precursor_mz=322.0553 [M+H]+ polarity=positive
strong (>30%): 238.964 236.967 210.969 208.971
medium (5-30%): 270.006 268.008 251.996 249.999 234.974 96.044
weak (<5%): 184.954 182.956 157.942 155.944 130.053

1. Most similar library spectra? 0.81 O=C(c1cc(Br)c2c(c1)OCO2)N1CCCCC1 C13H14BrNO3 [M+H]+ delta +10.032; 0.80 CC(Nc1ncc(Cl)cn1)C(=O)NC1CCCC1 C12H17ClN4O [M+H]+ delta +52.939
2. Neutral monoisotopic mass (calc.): 321.0477
3. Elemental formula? C14H16BrN3O
4. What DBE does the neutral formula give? 8
5. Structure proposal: CN(Cc1cc(=O)n2cc(Br)ccc2n1)CC1CC1
6. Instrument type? Bruker timsTOF Pro 2
7. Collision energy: 40 eV
8. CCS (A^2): 167.2
